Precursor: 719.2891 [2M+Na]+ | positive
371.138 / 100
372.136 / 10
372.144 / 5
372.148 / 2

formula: C18H21FN2O4
precursor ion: C36H42F2N4NaO8+
fragments: 371.138 C18H21FN2NaO4+
instrument: Bruker timsTOF Pro 2
collision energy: stepped 20/40/60 eV
ccs: 259.5
